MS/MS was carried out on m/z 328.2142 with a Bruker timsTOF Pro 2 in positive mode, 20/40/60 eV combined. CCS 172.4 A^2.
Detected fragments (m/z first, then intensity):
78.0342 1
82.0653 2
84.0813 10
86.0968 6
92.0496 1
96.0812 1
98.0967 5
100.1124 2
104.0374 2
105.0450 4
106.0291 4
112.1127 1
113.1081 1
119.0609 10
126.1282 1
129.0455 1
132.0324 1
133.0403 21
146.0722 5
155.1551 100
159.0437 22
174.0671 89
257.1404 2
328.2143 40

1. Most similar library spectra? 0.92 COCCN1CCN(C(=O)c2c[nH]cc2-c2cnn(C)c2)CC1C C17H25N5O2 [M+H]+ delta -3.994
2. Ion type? [M+H]+
3. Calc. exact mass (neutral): 327.2059
4. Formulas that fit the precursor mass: C18H25N5O (+3.1 ppm), C14H31ClFN3O2 (-6.0 ppm), C17H29NO5 (+7.2 ppm); 16 CHNOPSFCl formulas within 10 ppm
5. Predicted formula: C18H25N5O
6. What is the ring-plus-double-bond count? 9
7. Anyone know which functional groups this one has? amide; tertiary amine; pyrazole
8. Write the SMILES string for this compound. c1c(-c2c[nH]cc2C(=O)N2CCN(C3CC3)CC(C)C2)cnn1C
